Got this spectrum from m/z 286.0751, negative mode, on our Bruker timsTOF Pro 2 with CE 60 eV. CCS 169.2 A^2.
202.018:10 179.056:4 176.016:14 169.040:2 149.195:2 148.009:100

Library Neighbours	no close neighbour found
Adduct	[M-H]-
Formula	C15H14ClN3O
Fragments	202.018 C10H5ClN3-
Smiles	O=C(c1c[nH]nc1-c1cccc(Cl)c1)N1CC2(CC2)C1
